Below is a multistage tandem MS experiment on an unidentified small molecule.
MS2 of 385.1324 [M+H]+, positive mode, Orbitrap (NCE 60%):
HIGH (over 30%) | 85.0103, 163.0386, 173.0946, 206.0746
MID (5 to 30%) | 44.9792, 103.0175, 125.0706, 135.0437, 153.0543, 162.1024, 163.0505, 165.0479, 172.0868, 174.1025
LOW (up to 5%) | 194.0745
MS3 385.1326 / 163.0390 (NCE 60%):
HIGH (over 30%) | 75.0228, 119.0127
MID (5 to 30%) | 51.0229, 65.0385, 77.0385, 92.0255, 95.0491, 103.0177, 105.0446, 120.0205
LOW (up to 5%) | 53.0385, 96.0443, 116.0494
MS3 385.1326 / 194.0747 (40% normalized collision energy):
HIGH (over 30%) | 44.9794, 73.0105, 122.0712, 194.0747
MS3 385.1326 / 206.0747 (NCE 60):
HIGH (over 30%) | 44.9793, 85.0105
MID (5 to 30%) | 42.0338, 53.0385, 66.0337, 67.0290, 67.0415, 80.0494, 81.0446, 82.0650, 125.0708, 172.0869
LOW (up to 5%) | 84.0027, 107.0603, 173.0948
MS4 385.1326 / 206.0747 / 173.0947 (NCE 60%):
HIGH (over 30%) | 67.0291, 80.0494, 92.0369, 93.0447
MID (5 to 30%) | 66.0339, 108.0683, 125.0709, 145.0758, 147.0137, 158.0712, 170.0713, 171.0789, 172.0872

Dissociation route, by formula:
C19H21N4O3S+, minus C10H14N4S gives C9H7O3+
C19H21N4O3S+, minus C10H9NO3 gives C9H12N3S+
C19H21N4O3S+, minus C9H9NO3 gives C10H12N3S+, minus HS gives C10H11N3+
1. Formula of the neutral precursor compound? C19H20N4O3S
2. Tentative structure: COC(=O)c1ccc(C(=O)NCCc2csc(-n3nc(C)cc3C)n2)cc1
